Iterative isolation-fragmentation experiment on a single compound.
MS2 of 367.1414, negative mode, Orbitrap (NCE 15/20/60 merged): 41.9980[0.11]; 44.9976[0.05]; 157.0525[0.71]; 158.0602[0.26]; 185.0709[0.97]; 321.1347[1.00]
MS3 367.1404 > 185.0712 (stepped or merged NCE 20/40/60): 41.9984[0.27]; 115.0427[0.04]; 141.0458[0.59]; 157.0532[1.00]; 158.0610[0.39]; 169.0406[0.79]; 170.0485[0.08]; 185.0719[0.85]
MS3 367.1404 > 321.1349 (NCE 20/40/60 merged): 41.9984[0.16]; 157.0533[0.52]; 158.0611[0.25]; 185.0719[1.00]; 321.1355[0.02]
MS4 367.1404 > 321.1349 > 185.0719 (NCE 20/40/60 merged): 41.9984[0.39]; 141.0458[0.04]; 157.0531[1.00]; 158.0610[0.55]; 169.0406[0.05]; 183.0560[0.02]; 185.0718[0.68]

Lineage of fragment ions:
C19H19N4O4- -(C8H10N2O3)-> C11H9N2O-
C19H19N4O4- -(CH2O2)-> C18H17N4O2- -(C7H8N2O)-> C11H9N2O-
{"adduct": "[M+HCOO]-", "formula": "C18H18N4O2", "smiles": "O=C(Cn1cc(-c2ccccc2)ncc1=O)NCCn1cccc1"}
